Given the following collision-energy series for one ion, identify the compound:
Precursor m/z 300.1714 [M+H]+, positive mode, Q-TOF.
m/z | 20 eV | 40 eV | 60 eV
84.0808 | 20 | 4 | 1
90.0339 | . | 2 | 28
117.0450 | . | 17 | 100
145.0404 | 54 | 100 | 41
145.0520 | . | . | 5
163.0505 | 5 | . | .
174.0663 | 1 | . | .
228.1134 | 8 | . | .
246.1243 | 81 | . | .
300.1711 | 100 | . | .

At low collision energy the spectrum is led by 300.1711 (C17H22N3O2+); at high energy, 117.0450 (C7H5N2+) takes over.
Formula	C17H21N3O2
Smiles	O=C(c1cccc2[nH]cnc12)N1CCCC(OCC2CC2)C1
